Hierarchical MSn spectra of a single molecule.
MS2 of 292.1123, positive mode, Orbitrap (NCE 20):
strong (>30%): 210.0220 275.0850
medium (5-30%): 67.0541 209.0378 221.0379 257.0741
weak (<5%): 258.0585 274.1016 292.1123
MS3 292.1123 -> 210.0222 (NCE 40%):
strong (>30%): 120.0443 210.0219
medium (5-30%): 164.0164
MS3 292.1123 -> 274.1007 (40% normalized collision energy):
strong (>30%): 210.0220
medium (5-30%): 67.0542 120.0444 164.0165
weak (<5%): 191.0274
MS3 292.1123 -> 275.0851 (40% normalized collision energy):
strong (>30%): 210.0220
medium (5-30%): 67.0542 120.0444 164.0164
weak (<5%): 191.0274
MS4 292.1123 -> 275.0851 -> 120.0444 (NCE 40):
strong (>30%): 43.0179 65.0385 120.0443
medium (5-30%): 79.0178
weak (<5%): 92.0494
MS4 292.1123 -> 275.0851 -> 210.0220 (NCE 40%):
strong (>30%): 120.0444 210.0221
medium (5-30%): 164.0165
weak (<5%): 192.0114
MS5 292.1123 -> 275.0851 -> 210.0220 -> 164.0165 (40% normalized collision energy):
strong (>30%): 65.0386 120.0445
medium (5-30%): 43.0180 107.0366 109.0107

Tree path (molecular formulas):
C14H18N3O2S+ -(H2O)-> C14H16N3OS+
C14H18N3O2S+ -(H3N)-> C14H15N2O2S+
1. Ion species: [M+H]+
2. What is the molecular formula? C14H17N3O2S
3. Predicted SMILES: Cc1ccc(-c2nc(C(=O)NCC(N)C3CC3)cs2)o1
